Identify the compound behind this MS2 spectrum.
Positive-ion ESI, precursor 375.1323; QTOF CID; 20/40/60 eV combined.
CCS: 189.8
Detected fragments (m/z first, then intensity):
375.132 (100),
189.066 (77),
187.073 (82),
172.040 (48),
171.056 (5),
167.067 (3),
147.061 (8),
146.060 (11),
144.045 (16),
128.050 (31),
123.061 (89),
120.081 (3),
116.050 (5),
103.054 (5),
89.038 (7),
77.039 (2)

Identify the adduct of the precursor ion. [M+H]+
Predicted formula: C20H17F3N2O2
Which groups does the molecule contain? amide, benzene ring, pyridine, trifluoromethyl
2D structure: Cc1ccc(C(CC(F)(F)F)NC(=O)c2c[nH]c(=O)c3ccccc23)cc1
